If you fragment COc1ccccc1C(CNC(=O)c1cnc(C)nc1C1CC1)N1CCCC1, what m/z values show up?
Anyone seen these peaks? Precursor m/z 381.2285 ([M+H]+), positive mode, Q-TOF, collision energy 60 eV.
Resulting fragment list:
65.040 2 C5H5+
72.082 2 C4H10N+
91.055 3 C7H7+
92.051 62 C6H6N+
93.034 20 C6H5O+
106.066 31 C7H8N+
116.050 3 C8H6N+
117.046 3 C7H5N2+
117.059 3 C8H7N+
118.054 3 C7H6N2+
120.045 37 C7H6NO+
131.061 3 C8H7N2+
132.069 18 C8H8N2+
133.077 52 C8H9N2+
134.061 13 C8H8NO+
145.040 4 C8H5N2O+
160.064 6 C9H8N2O+
160.087 3 C9H10N3+
161.072 100 C9H9N2O+
